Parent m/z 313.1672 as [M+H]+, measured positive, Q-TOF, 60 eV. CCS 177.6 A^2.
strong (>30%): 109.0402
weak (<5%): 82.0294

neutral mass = 312.1586
formula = C17H20N4O2
groups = amide; benzene ring; piperidine; pyrazole
smiles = C1CCC(C(=O)Nc2ccccc2)CN1C(=O)c1cnn(C)c1
name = 1-(1-methyl-1H-pyrazole-4-carbonyl)-N-phenylpiperidine-3-carboxamide
